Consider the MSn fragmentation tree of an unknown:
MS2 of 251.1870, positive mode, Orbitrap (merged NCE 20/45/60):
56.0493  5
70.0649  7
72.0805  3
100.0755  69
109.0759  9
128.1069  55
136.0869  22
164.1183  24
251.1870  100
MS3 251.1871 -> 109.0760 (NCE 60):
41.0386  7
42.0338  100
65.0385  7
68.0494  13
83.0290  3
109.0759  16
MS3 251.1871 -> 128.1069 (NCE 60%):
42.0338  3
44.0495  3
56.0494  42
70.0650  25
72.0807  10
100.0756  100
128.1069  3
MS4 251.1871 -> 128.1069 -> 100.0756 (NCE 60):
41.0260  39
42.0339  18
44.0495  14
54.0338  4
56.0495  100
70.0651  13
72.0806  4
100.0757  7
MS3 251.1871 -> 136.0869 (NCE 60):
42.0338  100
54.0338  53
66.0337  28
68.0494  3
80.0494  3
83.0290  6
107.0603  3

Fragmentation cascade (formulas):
C13H23N4O+ -(C7H14N2O)-> C6H9N2+
C13H23N4O+ -(C6H9N3)-> C7H14NO+ -(C2H4)-> C5H10NO+
C13H23N4O+ -(C6H13NO)-> C7H10N3+
Name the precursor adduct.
[M+H]+
What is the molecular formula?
C13H22N4O
Any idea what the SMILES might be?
c1(C)cc(NCCCN2CCOCC2)nc(C)n1
